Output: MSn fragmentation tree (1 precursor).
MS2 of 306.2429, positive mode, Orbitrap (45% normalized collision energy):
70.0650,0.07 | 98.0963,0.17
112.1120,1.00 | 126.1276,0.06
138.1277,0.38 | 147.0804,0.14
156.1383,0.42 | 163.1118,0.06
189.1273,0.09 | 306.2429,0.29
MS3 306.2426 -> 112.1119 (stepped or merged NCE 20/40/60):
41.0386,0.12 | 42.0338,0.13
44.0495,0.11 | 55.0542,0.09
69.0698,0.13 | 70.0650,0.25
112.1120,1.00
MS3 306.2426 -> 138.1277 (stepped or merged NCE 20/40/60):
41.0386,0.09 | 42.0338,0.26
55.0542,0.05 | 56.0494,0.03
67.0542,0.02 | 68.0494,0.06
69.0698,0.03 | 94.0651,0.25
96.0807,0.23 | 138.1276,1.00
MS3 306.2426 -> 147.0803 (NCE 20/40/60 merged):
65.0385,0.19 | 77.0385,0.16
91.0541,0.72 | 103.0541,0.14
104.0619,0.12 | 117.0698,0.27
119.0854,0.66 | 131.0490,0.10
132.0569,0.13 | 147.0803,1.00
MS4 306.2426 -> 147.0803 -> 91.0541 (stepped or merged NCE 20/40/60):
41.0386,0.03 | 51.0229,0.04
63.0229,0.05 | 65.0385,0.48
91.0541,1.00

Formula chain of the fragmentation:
C19H32NO2+ -(C12H18O2)-> C7H14N+
C19H32NO2+ -(C10H16O2)-> C9H16N+
C19H32NO2+ -(C9H21NO)-> C10H11O+ -(C3H4O)-> C7H7+
Adduct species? [M+H]+. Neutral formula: C19H31NO2. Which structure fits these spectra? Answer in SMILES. Cc1ccc(C(C)C)c(OCC(O)CN2CCC(C)CC2)c1. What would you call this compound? 1-(2-isopropyl-5-methylphenoxy)-3-(4-methyl-1-piperidinyl)-2-propanol.
